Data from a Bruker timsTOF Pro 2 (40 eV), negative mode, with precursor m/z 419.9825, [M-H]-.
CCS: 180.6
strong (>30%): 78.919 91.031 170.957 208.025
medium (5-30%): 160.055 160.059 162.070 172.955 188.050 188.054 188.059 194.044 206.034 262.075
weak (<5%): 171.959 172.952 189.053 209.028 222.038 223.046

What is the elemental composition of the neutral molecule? C17H13BrFN3O2S. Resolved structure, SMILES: Cc1sc(=O)n(CC(=O)Nc2ccncc2Br)c1-c1ccc(F)cc1.
